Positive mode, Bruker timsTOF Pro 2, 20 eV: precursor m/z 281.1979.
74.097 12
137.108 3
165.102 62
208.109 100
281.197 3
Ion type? [M+H]+
If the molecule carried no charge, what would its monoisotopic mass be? 280.1899
Formula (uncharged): C14H24N4O2
Can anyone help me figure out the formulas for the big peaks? 208.109 C10H14N3O2+; 165.102 C9H13N2O+; 74.097 C4H12N+
Neutral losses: C4H11N (diethylamine) to 208.109
Notes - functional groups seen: urea
Deduced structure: n1[nH]c(=O)c(CNC(=O)N(CC)CC)c(CC)c1CC
